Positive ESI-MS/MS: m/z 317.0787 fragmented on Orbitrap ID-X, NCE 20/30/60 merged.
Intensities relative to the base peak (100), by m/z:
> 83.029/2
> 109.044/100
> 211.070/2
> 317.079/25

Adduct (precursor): [M+H]+
Top-ranked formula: C13H17FN2O2S2
Calculated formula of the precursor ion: C13H18FN2O2S2+
Characteristic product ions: 109.044 = fluorobenzyl
Compound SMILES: CCCS(=O)(=O)N1CCN=C1SCc1ccccc1F
